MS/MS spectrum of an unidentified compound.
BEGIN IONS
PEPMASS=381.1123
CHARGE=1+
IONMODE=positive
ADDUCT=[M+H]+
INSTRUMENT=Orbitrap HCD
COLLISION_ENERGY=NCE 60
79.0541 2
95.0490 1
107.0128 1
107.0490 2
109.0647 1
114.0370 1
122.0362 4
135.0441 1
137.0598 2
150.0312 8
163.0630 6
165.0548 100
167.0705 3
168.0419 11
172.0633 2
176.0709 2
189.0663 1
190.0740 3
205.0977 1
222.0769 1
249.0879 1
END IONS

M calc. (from [M+H]+): 381.1123 - 1.0073 = 380.1050 Da
Elemental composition C17H20N2O6S (+2.1 ppm, RDBE 9), picked from 82 formulas within 5 ppm.
How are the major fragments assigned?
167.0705 C9H11O3+, loss of C8H10N2O3S
165.0548 C9H9O3+, loss of C8H12N2O3S
163.0630 C9H9NO2+, loss of C8H12NO4S
150.0312 C8H6O3+, loss of C9H15N2O3S
122.0362 C7H6O2+, loss of C10H15N2O4S
Fragment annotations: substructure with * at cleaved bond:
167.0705 *C(=O)c1c(OC)cccc1OC
165.0548 *C(=O)c1c(OC)cccc1OC
Identity: methicillin, C17H20N2O6S, structure COc1cccc(OC)c1C(=O)NC1C(=O)N2C1SC(C)(C)C2C(=O)O.
Which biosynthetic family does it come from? Amino acids and Peptides; β-lactams
